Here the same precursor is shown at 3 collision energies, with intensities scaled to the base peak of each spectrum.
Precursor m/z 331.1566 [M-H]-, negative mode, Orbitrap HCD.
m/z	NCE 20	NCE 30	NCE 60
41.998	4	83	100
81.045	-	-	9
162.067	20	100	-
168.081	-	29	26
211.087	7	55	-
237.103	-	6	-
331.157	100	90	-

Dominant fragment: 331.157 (C20H19N4O-) at low energy, 41.998 (CNO-) at high energy.
Q: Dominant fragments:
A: 211.087 C13H11N2O-, 168.081 C12H10N-, 162.067 C8H8N3O-, 41.998 CNO-
Q: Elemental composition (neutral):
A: C20H20N4O
Q: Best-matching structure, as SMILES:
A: c12ccccc1nc(C1CC1)cc2C(=O)NC1CCc2nc[nH]c2C1
